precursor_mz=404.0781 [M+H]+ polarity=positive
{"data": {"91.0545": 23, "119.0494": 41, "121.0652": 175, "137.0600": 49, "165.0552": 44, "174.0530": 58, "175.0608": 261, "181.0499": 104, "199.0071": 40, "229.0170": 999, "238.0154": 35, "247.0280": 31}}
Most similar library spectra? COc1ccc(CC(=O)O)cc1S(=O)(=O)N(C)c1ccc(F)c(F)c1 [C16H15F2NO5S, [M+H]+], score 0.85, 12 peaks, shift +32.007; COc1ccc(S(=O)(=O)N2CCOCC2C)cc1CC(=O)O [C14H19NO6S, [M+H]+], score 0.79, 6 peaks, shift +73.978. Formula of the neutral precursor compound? C17H16F3NO5S. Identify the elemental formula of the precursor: C17H17F3NO5S+. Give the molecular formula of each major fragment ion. 229.0170 C9H9O5S+; 174.0530 C8H7F3N+; 121.0652 C8H9O+. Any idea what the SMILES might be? O=S(=O)(Nc1ccc(C)c(C(F)(F)F)c1)c1cc(CC(=O)O)ccc1OC. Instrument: Bruker timsTOF Pro 2. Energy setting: 20 eV. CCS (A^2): 188.6.
